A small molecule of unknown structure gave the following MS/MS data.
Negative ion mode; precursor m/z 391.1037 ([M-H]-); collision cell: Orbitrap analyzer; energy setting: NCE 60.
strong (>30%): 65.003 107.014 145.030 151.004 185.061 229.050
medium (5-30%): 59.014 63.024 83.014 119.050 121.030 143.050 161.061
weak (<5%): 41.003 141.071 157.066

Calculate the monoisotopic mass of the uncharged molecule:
392.1107
Parent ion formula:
C19H19O9-
Major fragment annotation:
229.050 C13H9O4-, 151.004 C7H3O4-, 107.014 C6H3O2-
Calculated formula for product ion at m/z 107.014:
C6H3O2-
Which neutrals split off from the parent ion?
C6H10O5 (an anhydrohexose) to 229.050
Are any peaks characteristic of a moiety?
59.014 = acetate or sugar cross-ring ion
Composition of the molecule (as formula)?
C19H20O9
Degrees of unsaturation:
10
So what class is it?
Organooxygen compounds / Carbohydrates and carbohydrate conjugates
Biosynthetic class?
Polyketides > Phloroglucinols > Acyl phloroglucinols
Functional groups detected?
ketone; phenol; alcohol; glycoside; benzene ring
Deduced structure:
O=C(c1ccccc1)c1c(O)cc(O)cc1OC1OC(CO)C(O)C(O)C1O
What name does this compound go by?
garcimangosone D
